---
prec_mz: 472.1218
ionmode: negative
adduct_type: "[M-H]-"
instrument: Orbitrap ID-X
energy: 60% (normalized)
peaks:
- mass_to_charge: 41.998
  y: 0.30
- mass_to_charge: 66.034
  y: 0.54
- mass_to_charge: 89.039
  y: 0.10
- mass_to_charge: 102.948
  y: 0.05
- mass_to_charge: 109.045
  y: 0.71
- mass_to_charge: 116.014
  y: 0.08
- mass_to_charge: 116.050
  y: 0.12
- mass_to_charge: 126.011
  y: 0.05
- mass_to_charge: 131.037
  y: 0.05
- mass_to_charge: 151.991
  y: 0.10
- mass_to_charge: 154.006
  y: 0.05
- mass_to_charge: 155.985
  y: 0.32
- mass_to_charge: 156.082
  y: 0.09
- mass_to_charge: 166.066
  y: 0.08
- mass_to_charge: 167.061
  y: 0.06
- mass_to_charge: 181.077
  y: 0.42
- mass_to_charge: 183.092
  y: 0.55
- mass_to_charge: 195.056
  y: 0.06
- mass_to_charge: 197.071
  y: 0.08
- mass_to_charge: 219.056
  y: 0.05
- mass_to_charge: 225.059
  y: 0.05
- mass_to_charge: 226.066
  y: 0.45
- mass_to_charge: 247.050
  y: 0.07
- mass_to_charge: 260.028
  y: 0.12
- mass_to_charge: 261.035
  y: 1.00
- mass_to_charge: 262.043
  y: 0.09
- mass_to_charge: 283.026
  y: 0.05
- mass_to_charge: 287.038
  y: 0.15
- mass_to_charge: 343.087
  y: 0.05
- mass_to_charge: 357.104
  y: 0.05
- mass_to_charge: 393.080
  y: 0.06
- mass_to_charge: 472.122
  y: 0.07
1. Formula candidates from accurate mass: C22H30Cl2NO4P (+0.3 ppm), C28H16FN5O2 (+0.6 ppm), C25H17F2N5O3 (-1.8 ppm), C27H21ClFN3O2 (-3.3 ppm), C18H23ClF2N7O2P (-3.5 ppm); 168 CHNOPSFCl formulas within 5 ppm
2. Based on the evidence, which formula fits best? C27H21ClFN3O2
3. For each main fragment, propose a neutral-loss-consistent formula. 287.038 C18H8ClN2-; 183.092 C12H11N2-; 181.077 C12H9N2-; 116.050 C8H6N-; 109.045 C7H6F-; 89.039 C7H5-; 66.034 C4H4N-; 41.998 CNO-
4. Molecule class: Benzenoids > Benzene and substituted derivatives > Anilides
5. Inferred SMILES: Cc1ccc(F)cc1C(=O)Nc1ccc(C(=O)N2Cc3cccn3Cc3ccccc32)c(Cl)c1
6. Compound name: Lixivaptan
